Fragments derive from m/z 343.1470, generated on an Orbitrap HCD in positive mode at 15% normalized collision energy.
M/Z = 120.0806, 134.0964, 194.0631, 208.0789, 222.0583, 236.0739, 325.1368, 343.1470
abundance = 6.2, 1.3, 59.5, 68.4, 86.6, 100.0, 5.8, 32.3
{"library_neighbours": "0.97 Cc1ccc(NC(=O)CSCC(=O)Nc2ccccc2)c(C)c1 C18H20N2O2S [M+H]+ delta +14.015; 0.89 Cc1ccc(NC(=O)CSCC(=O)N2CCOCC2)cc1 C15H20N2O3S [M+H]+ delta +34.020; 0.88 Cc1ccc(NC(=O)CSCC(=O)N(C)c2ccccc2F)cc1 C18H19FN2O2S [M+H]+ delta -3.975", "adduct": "[M+H]+", "formula": "C19H22N2O2S", "fragments": "236.0739 C12H14NO2S+; 222.0583 C11H12NO2S+; 208.0789 C11H14NOS+; 194.0631 C10H12NOS+; 120.0806 C8H10N+", "rdbe": "10", "groups": "amide; thioether; benzene ring", "smiles": "CCc1ccccc1NC(=O)CSCC(=O)Nc1ccc(C)cc1"}
